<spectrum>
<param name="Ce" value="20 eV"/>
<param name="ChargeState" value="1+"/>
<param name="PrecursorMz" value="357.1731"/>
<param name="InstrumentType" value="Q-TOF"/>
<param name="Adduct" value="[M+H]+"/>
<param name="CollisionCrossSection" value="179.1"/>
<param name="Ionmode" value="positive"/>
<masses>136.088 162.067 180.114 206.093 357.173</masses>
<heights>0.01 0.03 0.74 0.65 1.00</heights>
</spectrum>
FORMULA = C19H21FN4O2
FRAGMENTS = 206.093 C10H12N3O2+
SMILES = O=C(Nc1cccnc1N1CCOCC1)NC1CC1c1cccc(F)c1
